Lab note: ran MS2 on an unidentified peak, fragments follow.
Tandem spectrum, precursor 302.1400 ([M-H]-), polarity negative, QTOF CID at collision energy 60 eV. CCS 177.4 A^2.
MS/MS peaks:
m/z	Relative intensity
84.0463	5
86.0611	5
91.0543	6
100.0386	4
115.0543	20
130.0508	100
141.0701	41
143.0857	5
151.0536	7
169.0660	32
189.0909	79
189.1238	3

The [M-H]- assignment implies a neutral mass of 302.1400 + 1.0073 = 303.1473 Da.
How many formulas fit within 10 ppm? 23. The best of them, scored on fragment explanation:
C8H23FN5O4P +0.4 ppm, 98%
C17H21NO4 +0.7 ppm, 99%
C11H22N5O3P +4.1 ppm, 87%
C10H18FN7O3 +5.8 ppm, 100%
C8H20F3N7S +6.5 ppm, 94%
Result: C17H21NO4 (+0.7 ppm, RDBE 8). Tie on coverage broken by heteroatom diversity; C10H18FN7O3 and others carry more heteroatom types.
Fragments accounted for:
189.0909 C12H13O2-, loss of C5H7NO2
169.0660 C12H9O-, loss of C5H11NO3
143.0857 C11H11-, loss of C6H9NO4
141.0701 C11H9-, loss of C6H11NO4
130.0508 C5H8NO3-, loss of C12H12O
115.0543 C9H7-, loss of C8H13NO4
91.0543 C7H7-, loss of C10H13NO4
86.0611 C4H8NO-, loss of C13H12O3
84.0463 C4H6NO-, loss of C13H14O3
Rough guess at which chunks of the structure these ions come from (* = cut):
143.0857 *CC1CCc2ccccc2C1
130.0508 *N1CCOCC1C(=O)O
115.0543 *CCc1ccccc1C*
86.0611 *C1COCCN1*
Hence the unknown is O=C(O)C1COCCN1C(=O)CC1CCc2ccccc2C1, corresponding to C17H21NO4.
